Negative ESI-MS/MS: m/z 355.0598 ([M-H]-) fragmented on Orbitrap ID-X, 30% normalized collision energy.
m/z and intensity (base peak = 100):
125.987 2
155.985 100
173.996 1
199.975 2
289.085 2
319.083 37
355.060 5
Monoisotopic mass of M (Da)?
356.0676
The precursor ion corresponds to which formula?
C17H12ClN4O3-
Which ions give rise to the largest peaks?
319.083 C17H11N4O3-; 155.985 C6H3ClNO2-
Deduce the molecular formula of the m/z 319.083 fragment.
C17H11N4O3-
Losses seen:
ClH (hydrogen chloride) to 319.083
Molecular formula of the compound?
C17H13ClN4O3
How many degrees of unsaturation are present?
13
Structural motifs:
amide; nitro; benzene ring; pyrazole; aryl chloride
SMILES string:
Cc1cc(NC(=O)c2cc([N+](=O)[O-])ccc2Cl)n(-c2ccccc2)n1
